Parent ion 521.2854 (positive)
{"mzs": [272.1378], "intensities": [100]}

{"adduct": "[2M+Na]+", "formula": "C13H19N3O2", "fragments": "272.1378 C13H19N3NaO2+", "instrument": "Bruker timsTOF Pro 2", "collision_energy": "stepped 20/40/60 eV", "ccs": "220.4"}
